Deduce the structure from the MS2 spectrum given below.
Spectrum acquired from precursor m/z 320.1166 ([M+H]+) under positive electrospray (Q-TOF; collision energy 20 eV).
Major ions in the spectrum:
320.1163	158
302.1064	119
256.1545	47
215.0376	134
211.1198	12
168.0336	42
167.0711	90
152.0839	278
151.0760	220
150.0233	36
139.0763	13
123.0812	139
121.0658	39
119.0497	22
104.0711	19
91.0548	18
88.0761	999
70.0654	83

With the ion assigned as [M+H]+, the free molecule has mass 320.1166 - 1.0073 = 319.1093.
Candidates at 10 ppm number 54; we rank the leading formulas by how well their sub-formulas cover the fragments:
C13H21NO6S +1.1 ppm, 100%
C11H15F2N5O4 +0.4 ppm, 98%
C15H18N3O3P +2.3 ppm, 98%
C14H14FN5O3 +3.9 ppm, 98%
No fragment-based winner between C13H21NO6S and C11H15F2N5O4; C13H21NO6S is assigned (+1.1 ppm, RDBE 4).
Consistent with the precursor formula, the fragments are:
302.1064 C13H20NO5S+, loss of water (H2O)
215.0376 C9H11O4S+, loss of C4H11NO2
152.0839 C9H12O2+, loss of C4H10NO4S
151.0760 C9H11O2+, loss of C4H11NO4S
123.0812 C8H11O+, loss of C5H11NO5S
88.0761 C4H10NO+, loss of C9H12O5S
70.0654 C4H8N+, loss of C9H14O6S
Best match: COc1cc(S(=O)(=O)N(CCO)CCO)c(OC)cc1C [C13H21NO6S]
